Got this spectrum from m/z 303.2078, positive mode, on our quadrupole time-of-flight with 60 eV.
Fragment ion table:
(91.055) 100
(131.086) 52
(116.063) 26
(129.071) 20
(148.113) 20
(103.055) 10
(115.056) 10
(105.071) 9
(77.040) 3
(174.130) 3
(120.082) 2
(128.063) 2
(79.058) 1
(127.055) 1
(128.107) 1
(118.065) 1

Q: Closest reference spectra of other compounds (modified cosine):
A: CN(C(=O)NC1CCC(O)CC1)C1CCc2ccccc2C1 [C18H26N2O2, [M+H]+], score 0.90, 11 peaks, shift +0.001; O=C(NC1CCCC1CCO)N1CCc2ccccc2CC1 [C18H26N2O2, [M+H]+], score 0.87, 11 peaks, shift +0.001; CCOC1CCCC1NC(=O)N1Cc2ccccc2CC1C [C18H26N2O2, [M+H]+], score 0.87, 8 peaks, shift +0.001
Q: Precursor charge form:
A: [M+H]+
Q: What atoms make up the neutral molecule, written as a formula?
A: C18H26N2O2
Q: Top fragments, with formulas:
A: 131.086 C10H11+; 116.063 C9H8+; 91.055 C7H7+
Q: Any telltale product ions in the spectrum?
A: 91.055 = benzyl/tropylium; 77.040 = phenyl
Q: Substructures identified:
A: amide; benzene ring; pyrrolidine
Q: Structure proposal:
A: CC(C)(C)C(=O)NC(C)C(=O)N1CCC(c2ccccc2)C1
